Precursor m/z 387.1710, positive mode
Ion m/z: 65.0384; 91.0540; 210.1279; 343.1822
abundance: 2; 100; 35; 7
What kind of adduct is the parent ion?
[M+H]+
From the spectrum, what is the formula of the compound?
C21H23FN2O4
Which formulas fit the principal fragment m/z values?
343.1822 C20H24FN2O2+, 210.1279 C15H16N+, 91.0540 C7H7+
Write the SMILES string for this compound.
CC(NC(=O)C(Cc1ccccc1)NC(=O)OCc1ccccc1)C(=O)CF
Which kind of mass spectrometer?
Orbitrap ID-X
Which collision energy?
NCE 15/20/60 merged
